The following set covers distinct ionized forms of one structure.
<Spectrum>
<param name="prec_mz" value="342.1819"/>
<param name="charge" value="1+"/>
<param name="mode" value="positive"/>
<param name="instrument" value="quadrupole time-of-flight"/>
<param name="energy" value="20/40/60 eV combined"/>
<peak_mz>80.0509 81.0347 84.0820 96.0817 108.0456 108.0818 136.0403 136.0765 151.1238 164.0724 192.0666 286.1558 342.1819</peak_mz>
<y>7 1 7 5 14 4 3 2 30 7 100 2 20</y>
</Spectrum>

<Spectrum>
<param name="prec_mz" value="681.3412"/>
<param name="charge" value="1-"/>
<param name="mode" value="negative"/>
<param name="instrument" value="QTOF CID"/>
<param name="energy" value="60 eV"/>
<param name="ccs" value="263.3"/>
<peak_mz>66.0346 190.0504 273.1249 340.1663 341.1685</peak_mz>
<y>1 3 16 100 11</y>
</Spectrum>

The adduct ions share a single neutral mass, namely 341.1746 from 342.1819 as [M+H]+; 341.1742 from 681.3412 as [2M-H]-.
- Anyone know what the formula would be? C19H23N3O3
- Fragment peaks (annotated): from the [2M-H]- precursor, 340.1663 C19H22N3O3-; 273.1249 C15H17N2O3-; 190.0504 C10H8NO3-
- Identify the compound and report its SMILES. CCC(=O)Nc1ccc(O)c(C(=O)N2CCC(n3cccc3)CC2)c1
